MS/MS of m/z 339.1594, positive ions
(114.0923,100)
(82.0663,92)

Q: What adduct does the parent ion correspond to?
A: [M+H]+
Q: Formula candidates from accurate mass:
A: C19H24F2OS (+1.6 ppm), C16H23ClN4O2 (+3.5 ppm), C19H21F3O2 (+8.2 ppm), C16H28F2OS2 (-8.4 ppm), C16H20F2N4O2 (-9.8 ppm); 53 CHNOPSFCl formulas within 10 ppm
Q: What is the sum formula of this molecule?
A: C16H23ClN4O2
Q: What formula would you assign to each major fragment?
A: 114.0923 C6H12NO+; 82.0663 C5H8N+
Q: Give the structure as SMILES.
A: COC1CC(C(=O)N2CCN(c3ccc(Cl)cn3)CC2)N(C)C1
Q: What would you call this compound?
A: 1-(5-chloropyridin-2-yl)-4-[(2S,4S)-4-methoxy-1-methylpyrrolidine-2-carbonyl]piperazine
Q: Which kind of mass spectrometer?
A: Bruker timsTOF Pro 2
Q: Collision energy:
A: 40 eV
Q: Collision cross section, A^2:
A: 179.8
